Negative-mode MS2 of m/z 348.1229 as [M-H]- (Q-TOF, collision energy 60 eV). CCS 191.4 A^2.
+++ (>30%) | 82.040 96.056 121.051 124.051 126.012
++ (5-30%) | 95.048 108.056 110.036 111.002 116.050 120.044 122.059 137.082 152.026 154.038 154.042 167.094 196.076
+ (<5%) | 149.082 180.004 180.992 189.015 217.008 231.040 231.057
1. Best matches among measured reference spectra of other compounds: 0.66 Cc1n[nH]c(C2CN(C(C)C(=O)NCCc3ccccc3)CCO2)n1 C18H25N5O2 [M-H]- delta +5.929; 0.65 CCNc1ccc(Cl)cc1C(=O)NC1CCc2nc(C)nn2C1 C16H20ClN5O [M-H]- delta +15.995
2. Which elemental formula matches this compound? C16H20ClN5O2
3. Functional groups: amide; aniline nitrogen; benzene ring; morpholine; aryl chloride
4. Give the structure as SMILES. O1CCN(C(=O)c2cc(Cl)ccc2NCC)CC1c1nc(C)n[nH]1
